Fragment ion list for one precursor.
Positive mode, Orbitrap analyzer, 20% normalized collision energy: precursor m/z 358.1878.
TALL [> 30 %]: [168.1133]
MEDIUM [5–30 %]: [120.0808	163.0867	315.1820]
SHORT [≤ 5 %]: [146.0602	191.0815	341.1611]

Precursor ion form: [M+H]+. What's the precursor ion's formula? C18H24N5O3+. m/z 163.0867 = C9H11N2O+. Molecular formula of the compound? C18H23N5O3. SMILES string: Cc1noc(C2CCN(C(=O)C(Cc3ccccc3)NC(N)=O)CC2)n1.
